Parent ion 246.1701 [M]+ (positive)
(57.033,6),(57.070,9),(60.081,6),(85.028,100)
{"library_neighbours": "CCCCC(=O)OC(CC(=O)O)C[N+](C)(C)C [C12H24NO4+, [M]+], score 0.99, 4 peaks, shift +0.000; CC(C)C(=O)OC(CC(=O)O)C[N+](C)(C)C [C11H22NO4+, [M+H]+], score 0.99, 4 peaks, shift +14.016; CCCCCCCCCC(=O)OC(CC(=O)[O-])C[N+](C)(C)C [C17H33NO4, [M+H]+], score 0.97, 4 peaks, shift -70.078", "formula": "C12H24NO4+", "diagnostic_ions": "85.028 = acylcarnitine marker; 60.081 = protonated trimethylamine; 57.070 = butyl cation", "np_class": "Fatty acids > Fatty esters > Fatty acyl carnitines", "smiles": "CC(C)CC(=O)OC(CC(=O)O)C[N+](C)(C)C", "name": "isovaleryl-l-carnitine", "reported_from": "Panax ginseng", "instrument": "Orbitrap ID-X", "collision_energy": "60% (normalized)"}
